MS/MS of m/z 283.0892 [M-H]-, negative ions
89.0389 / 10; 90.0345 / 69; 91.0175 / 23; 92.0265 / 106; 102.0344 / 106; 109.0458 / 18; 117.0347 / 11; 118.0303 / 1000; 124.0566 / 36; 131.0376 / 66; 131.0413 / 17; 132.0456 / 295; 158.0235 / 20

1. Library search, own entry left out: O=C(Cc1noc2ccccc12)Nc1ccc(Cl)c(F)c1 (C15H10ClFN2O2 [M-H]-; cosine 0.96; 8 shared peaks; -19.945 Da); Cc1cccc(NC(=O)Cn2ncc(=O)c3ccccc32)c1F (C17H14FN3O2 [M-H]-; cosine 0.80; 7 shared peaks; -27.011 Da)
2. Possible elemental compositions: C16H13FN2O2 (+1.3 ppm), C13H17ClF4 (+3.5 ppm), C14H18FO3P (-4.5 ppm), C9H18FN2O5P (+9.6 ppm); 32 CHNOPSFCl formulas within 10 ppm
3. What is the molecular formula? C16H13FN2O2
4. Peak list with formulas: 132.0456 C8H6NO-; 131.0376 C8H5NO-; 118.0303 C7H4NO-; 102.0344 C7H4N-; 90.0345 C6H4N-
5. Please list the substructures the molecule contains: amide; benzene ring; aryl fluoride
6. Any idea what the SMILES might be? o1nc(CC(=O)Nc2ccc(C)c(F)c2)c2ccccc12
7. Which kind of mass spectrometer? Bruker timsTOF Pro 2
8. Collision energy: 60 eV
9. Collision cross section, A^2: 163.4
